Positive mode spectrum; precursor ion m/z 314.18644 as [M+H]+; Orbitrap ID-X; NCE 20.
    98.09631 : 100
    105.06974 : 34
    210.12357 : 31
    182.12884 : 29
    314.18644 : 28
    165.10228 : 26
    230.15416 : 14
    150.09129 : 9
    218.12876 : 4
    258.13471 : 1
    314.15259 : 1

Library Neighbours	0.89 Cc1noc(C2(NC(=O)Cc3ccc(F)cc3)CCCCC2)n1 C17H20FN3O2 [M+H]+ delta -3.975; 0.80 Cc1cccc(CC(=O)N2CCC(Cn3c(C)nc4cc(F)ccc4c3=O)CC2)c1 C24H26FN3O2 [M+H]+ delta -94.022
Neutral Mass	313.1790
Formula	C18H23N3O2
Smiles	Cc1noc(C2(NC(=O)Cc3ccccc3C)CCCCC2)n1
